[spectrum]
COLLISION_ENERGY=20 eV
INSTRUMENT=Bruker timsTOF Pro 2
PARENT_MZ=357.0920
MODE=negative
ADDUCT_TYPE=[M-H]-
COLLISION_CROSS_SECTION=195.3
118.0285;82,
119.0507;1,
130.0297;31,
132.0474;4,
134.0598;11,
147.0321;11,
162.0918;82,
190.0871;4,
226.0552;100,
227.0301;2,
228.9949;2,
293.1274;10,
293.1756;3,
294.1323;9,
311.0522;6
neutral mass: 358.0987
precursor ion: C18H17N2O4S-
fragments: 226.0552 C10H12NO3S-, 162.0918 C10H12NO-, 134.0598 C8H8NO-, 130.0297 C8H4NO-, 118.0285 C7H4NO-
formula: C18H18N2O4S
rdbe: 11
groups: alcohol; aniline nitrogen; sulfonamide; benzene ring
smiles: O=S(=O)(Cc1noc2ccccc12)N1CC(CO)Cc2ccccc21
